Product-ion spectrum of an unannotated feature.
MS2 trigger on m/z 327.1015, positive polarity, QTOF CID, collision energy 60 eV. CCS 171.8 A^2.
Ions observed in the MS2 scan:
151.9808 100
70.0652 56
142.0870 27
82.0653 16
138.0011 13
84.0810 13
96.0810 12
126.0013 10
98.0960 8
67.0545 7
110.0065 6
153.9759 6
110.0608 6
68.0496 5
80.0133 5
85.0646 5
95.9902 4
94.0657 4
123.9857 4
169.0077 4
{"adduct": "[M+H]+", "formula": "C14H18N2O5S", "rdbe": "7", "smiles": "COC(=O)c1sccc1NC(=O)C1CCCN(C(=O)OC)C1"}
